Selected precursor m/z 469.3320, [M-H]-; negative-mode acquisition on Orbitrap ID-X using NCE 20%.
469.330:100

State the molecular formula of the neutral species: C30H46O4
What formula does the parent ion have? C30H45O4-
